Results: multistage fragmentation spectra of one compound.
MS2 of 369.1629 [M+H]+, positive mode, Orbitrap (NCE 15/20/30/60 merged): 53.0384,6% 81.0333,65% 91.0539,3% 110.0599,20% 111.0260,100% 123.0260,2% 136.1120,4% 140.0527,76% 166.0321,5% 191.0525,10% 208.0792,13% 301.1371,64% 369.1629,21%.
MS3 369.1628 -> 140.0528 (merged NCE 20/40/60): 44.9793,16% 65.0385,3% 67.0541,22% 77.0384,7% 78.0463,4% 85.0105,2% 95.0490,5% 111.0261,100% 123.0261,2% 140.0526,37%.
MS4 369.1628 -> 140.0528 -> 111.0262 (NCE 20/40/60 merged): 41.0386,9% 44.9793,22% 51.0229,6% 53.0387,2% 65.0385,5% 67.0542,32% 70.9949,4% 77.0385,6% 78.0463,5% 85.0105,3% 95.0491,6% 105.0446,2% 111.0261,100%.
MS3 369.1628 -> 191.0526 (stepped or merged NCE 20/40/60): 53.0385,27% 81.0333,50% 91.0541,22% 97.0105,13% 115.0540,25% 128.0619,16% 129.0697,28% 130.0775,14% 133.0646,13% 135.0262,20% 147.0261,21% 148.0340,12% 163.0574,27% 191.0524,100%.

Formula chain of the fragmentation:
C21H25N2O2S+ -(C14H15NO2)-> C7H10NS+ -(CH3N)-> C6H7S+
C21H25N2O2S+ -(C10H14N2O)-> C11H11OS+
What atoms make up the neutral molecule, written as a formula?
C21H24N2O2S
Putative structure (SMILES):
c1(CN(CCc2cccs2)C(=O)NCCCc2ccccc2)ccco1
